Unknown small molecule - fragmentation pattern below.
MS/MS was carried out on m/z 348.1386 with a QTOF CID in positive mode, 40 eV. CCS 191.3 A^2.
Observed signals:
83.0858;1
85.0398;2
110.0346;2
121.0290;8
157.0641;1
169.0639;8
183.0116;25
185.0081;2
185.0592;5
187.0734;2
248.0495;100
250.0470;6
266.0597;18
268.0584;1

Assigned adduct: [M+H]+. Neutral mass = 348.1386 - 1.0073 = 347.1313 Da.
72 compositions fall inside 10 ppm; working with C17H21N3O3S (+2.8 ppm; RDBE 9).
Top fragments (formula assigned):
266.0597 C11H12N3O3S+, loss of C6H10
248.0495 C11H10N3O2S+, loss of C6H12O
183.0116 C8H7O3S+, loss of C9H15N3
Compound: CS(=O)(=O)c1ccc(C(=O)Nc2ccnn2C2CCCCC2)cc1; Formula: C17H21N3O3S
